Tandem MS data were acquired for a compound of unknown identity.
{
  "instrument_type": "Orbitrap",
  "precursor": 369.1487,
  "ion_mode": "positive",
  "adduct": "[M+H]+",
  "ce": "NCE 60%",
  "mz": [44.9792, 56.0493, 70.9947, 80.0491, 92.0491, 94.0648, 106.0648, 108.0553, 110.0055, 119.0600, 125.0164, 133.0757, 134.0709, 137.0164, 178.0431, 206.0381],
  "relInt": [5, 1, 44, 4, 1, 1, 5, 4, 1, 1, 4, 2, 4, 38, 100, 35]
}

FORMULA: C18H20N6OS
SMILES: Cc1nc(-c2cnn(C)c2)sc1C(=O)N1CCNCC1c1cccnc1
